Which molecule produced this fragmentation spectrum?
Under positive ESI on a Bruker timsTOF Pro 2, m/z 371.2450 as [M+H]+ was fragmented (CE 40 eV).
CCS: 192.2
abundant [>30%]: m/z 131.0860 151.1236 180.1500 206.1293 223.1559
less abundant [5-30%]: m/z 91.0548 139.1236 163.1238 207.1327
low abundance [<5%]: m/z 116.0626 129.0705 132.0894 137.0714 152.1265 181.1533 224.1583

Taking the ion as [M+H]+, the neutral mass is 371.2450 - 1.0073 = 370.2377 Da.
Q: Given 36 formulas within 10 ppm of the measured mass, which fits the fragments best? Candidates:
C18H31FN4O3 -0.8 ppm, 93%
C21H30N4O2 +2.3 ppm, 93%
C14H27FN10O +6.5 ppm, 94%
C18H34N4O2S -6.8 ppm, 92%
Fragment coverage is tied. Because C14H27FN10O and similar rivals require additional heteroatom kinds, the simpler C21H30N4O2 is chosen (+2.3 ppm; RDBE 9).
With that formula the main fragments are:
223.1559 C11H19N4O+, loss of C10H12O
206.1293 C11H16N3O+, loss of C10H15NO
180.1500 C10H18N3+, loss of C11H13NO2
163.1238 C10H15N2+, loss of C11H16N2O2
151.1236 C9H15N2+, loss of C12H16N2O2
139.1236 C8H15N2+, loss of C13H16N2O2
131.0860 C10H11+, loss of C11H20N4O2
129.0705 C10H9+, loss of C11H22N4O2
91.0548 C7H7+, loss of C14H24N4O2; benzyl/tropylium
Fragment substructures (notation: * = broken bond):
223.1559 *NC(=O)N1CCc2c(nc(C(C)C)n2C)C1
206.1293 *C(=O)N1CCc2c(nc(C(C)C)n2C)C1
180.1500 *N1CCc2c(nc(C(C)C)n2C)C1
163.1238 *CCc1c(C*)nc(C(C)C)n1C
So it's CC(C)c1nc2c(n1C)CCN(C(=O)NC(CCCO)c1ccccc1)C2, which fits C21H30N4O2.
